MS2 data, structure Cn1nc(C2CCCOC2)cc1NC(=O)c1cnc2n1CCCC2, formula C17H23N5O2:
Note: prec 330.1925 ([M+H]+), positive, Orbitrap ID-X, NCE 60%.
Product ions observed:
67.054 : 3 <C5H7+> | 81.045 : 9 <C4H5N2+> | 82.052 : 4 <C4H6N2+> | 121.076 : 4 <C7H9N2+> | 123.092 : 40 <C7H11N2+> | 125.034 : 5 | 136.050 : 26 <C6H6N3O+> | 149.071 : 100 <C8H9N2O+> | 162.066 : 3 <C8H8N3O+> | 167.081 : 12 | 190.097 : 9 <C10H12N3O+> | 208.108 : 8 <C10H14N3O2+>
